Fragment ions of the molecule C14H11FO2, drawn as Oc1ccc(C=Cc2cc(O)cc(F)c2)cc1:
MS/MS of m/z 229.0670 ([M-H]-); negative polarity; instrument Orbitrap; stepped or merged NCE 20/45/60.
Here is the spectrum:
229.066=999 "C14H10FO2-"; 227.051=47; 209.060=39 "C14H9O2-"; 208.052=35; 187.056=23; 181.065=54 "C13H9O-"; 180.058=54; 167.050=27; 143.050=154; 115.055=33
65.003=35
